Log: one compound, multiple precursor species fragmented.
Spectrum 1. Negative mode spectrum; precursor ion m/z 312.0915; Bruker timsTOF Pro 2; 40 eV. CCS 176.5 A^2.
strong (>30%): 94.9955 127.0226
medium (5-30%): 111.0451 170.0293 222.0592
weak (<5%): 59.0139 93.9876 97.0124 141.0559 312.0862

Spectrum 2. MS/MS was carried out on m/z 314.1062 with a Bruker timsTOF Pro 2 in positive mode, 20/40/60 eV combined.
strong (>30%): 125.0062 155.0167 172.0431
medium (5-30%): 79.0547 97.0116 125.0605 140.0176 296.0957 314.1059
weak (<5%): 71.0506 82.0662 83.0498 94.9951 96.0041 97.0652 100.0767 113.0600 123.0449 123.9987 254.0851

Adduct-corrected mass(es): 313.0988 from 312.0915 as [M-H]-; 313.0989 from 314.1062 as [M+H]+.
State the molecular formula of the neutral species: C14H19NO5S
Exercise: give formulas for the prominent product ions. from the [M+H]+ precursor, 296.0957 C14H18NO4S+; 172.0431 C7H10NO2S+; 155.0167 C7H7O2S+; 125.0062 C6H5OS+; 97.0116 C5H5S+
What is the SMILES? COCc1csc(C(=O)NC2(CC(=O)O)CCOCC2)c1
